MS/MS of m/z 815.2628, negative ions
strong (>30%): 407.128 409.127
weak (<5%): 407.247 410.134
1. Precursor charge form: [2M-H]-
2. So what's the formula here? C22H21ClN4O2
3. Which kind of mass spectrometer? Bruker timsTOF Pro 2
4. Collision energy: 20 eV
5. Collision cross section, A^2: 284.2
